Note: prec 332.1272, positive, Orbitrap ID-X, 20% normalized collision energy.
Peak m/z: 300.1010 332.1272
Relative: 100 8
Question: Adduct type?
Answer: [M+H]+
Question: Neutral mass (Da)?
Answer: 331.1200
Question: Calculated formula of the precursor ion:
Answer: C16H19ClN5O+
Question: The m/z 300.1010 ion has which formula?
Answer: C15H15ClN5+
Question: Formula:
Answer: C16H18ClN5O
Question: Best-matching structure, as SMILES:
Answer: COC(C)(CNc1ncnc2c1cnn2C)c1cccc(Cl)c1
